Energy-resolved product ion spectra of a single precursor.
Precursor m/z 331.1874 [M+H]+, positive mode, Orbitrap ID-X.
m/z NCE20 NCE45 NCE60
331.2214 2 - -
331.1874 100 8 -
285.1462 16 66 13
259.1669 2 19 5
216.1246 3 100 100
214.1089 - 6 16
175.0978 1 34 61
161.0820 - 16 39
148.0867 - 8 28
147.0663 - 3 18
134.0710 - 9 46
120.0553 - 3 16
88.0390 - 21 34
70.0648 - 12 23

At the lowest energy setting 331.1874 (C16H23N6O2+) is the base peak; at the highest, 216.1246 (C11H14N5+) is.
Q: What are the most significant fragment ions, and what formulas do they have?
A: 285.1462 C14H17N6O+; 259.1669 C13H19N6+; 216.1246 C11H14N5+; 214.1089 C11H12N5+; 175.0978 C9H11N4+; 161.0820 C8H9N4+; 148.0867 C8H10N3+; 134.0710 C7H8N3+
Q: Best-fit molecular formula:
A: C16H22N6O2
Q: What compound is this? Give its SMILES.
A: CCOC(=O)N1CCN(c2nccnc2-n2nc(C)cc2C)CC1
